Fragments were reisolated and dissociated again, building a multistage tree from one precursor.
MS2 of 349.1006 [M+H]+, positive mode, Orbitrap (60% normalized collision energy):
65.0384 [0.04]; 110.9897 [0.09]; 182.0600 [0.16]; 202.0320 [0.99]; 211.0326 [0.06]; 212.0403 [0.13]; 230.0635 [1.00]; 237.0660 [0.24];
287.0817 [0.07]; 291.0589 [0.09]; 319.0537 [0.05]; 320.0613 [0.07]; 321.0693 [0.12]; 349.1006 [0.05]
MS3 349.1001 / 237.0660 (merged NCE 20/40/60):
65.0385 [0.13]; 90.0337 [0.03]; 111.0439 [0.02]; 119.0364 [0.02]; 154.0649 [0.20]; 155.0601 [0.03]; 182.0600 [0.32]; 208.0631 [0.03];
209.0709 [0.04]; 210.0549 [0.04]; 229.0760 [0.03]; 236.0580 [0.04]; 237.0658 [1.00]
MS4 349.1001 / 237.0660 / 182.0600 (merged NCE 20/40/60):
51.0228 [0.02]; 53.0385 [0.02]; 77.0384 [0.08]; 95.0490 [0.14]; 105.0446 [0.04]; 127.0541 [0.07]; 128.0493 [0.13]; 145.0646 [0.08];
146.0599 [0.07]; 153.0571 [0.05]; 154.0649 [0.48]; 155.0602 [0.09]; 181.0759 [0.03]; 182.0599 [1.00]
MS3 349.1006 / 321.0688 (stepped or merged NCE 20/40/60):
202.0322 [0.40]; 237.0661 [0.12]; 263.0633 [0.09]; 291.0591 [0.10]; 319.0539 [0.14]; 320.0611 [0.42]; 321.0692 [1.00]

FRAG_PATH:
C20H17N2O2S+, minus C6H8S gives C14H9N2O2+, minus C2HNO gives C12H8NO+
C20H17N2O2S+, minus C2H4 gives C18H13N2O2S+
{"formula": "C20H16N2O2S", "smiles": "CCOc1ccc(-n2c(-c3cccs3)nc3ccccc3c2=O)cc1"}
